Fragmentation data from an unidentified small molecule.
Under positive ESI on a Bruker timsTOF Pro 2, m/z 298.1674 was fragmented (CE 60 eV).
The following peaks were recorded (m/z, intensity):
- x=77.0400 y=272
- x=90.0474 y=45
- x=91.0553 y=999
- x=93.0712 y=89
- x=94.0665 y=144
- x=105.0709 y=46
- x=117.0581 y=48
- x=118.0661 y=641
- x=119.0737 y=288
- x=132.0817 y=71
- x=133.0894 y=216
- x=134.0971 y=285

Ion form [M+H]+; neutral M computed as 298.1674 - 1.0073 = 297.1601.
Formula: C16H19N5O, +3.9 ppm, RDBE 10 (one of 19 candidates at 10 ppm).
The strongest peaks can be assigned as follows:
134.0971 C9H12N+, loss of C7H8N4O
133.0894 C9H11N+, loss of C7H9N4O
132.0817 C9H10N+, loss of C7H10N4O
119.0737 C8H9N+, loss of C8H11N4O
118.0661 C8H8N+, loss of C8H12N4O
117.0581 C8H7N+, loss of C8H13N4O
93.0712 C7H9+, loss of C9H11N5O
91.0553 C7H7+, loss of C9H13N5O; benzyl/tropylium
77.0400 C6H5+, loss of C10H15N5O; phenyl
The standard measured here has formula C16H19N5O and structure Cc1noc2ncnc(N(C)Cc3cccc(N(C)C)c3)c12.
